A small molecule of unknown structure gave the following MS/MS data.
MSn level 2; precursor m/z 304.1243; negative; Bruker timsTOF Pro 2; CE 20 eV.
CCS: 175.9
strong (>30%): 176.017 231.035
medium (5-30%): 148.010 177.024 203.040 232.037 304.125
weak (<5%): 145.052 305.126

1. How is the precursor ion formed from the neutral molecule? [M-H]-
2. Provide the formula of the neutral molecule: C14H19N5OS
3. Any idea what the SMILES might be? [nH]1nc(SC(C)C(=O)N(CC)CC)nc1-c1ccccn1
4. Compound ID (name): N,N-diethyl-2-{[5-(pyridin-2-yl)-1H-1,2,4-triazol-3-yl]sulfanyl}propanamide
